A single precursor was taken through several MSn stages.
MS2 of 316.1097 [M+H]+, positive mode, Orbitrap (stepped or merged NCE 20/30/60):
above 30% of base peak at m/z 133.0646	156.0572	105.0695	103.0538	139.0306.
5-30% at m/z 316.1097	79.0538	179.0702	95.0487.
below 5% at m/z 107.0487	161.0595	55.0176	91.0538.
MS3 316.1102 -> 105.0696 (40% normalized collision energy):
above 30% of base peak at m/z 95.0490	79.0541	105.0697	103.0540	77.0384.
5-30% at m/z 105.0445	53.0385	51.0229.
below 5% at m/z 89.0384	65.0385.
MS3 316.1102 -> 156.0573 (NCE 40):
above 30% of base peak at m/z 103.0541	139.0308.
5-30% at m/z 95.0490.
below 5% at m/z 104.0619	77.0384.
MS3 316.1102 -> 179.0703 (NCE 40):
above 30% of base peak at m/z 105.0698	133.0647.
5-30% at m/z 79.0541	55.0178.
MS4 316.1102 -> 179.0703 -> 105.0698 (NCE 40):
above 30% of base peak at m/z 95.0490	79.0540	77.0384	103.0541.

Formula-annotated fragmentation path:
C18H19ClNO2+ -(C10H10ClNO2)-> C8H9+
C18H19ClNO2+ -(C10H8O2)-> C8H11ClN+
From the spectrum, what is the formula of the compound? C18H18ClNO2. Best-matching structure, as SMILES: O=C(NCCc1cccc(Cl)c1)C1COc2ccccc2C1.
